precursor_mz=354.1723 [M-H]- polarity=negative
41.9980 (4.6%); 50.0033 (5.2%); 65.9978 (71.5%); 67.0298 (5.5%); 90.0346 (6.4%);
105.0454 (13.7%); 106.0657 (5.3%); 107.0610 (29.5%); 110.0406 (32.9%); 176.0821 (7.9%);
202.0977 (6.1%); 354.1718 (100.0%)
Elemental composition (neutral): C19H22FN5O. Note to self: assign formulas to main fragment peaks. 176.0821 C9H10N3O-; 110.0406 C6H5FN-; 107.0610 C6H7N2-; 105.0454 C6H5N2-; 65.9978 C3NO-. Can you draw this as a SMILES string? C1(C#N)C(=O)NC(N2CCN(c3ccccc3F)CC2)=NC12CCCC2. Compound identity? 7-[4-(2-fluorophenyl)-1-piperazinyl]-9-oxo-6,8-diazaspiro[4.5]dec-7-ene-10-carbonitrile. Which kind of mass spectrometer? Orbitrap ID-X, MSn scans merged into one pseudo-MS2. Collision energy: stepped or merged NCE 20/40/45/60.
